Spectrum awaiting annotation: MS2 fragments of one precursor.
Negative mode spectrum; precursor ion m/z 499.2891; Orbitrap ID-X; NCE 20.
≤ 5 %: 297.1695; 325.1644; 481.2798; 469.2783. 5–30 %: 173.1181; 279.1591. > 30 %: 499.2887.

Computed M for [M-H]-: 499.2891 + 1.0073 = 500.2964
A 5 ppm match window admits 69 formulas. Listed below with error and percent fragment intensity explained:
C22H40N6O7 +1.1 ppm, 28%
C25H47F3O2S2 -1.2 ppm, 25%
C26H44O9 -4.3 ppm, 35%
The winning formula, C26H44O9, shows a -4.3 ppm deviation and RDBE 5.
Working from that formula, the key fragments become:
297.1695 C16H25O5-, loss of C10H18O4
279.1591 C16H23O4-, loss of C10H20O5
173.1181 C9H17O3-, loss of C17H26O6
The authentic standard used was Mupirocin, C26H44O9, SMILES CC(=CC(=O)OCCCCCCCCC(=O)O)CC1OCC(CC2OC2C(C)C(C)O)C(O)C1O.
No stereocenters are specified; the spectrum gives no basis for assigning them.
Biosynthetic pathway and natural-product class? Polyketides; Linear polyketides
